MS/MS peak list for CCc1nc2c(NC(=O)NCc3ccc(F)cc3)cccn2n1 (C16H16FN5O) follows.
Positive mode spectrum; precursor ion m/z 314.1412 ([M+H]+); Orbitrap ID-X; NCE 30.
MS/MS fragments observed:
109.045 678
163.098 349
189.077 999
271.136 45
314.142 125
